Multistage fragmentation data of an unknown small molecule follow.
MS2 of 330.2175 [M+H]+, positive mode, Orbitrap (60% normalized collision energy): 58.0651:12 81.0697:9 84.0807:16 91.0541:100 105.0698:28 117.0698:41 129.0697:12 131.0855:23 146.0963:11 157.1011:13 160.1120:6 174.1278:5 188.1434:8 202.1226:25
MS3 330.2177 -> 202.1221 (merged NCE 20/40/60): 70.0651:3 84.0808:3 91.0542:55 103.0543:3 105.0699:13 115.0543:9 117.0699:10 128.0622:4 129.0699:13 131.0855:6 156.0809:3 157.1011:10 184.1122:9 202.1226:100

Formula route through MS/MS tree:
C19H28N3O2+ -(C6H12N2O)-> C13H16NO+
Formula: C19H27N3O2
Smiles: O=C(C1CCCN(C(N)=O)C1)N1CCCC(c2ccccc2)CC1
